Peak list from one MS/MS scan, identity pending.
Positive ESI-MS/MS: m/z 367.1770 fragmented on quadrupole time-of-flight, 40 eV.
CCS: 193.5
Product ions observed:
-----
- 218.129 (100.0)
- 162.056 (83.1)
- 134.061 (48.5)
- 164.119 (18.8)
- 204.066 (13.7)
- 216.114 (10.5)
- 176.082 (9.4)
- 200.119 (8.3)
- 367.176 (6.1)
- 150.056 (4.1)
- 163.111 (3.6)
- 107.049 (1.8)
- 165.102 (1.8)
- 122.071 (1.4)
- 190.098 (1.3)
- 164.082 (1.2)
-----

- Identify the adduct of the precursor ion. [M+H]+
- Which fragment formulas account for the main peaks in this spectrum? 218.129 C12H16N3O+; 204.066 C11H10NO3+; 164.119 C9H14N3+; 162.056 C9H8NO2+; 134.061 C8H8NO+
- Identify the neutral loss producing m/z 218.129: C8H7NO2
- Anyone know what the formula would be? C20H22N4O3
- Calculate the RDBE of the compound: 12
- Putative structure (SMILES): N(C(=O)CCN1C(=O)COc2ccccc21)c1ccc(N2CCCC2)nc1
